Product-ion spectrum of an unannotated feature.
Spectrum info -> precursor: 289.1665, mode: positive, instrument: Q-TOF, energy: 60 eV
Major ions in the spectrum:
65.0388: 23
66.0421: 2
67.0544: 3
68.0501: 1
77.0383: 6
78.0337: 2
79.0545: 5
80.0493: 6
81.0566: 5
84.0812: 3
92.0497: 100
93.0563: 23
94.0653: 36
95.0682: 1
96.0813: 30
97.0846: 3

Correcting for [M+H]+, the parent compound comes out at 289.1665 - 1.0073 = 288.1592 Da.
formula_candidates=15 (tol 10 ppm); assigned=C15H20N4O2; error=+2.1 ppm; rdbe=8
Observed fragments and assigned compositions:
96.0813 C6H10N+, loss of C9H11N3O2
94.0653 C6H8N+, loss of C9H13N3O2
92.0497 C6H6N+, loss of C9H15N3O2
80.0493 C5H6N+, loss of C10H15N3O2
65.0388 C5H5+, loss of C10H16N4O2
Fragment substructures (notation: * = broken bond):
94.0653 *Cc1cccnc1
92.0497 *Cc1cccnc1
80.0493 *c1cccnc1
Hence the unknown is O=C1CNC(=O)N1CC1CCCN(Cc2cccnc2)C1, corresponding to C15H20N4O2.
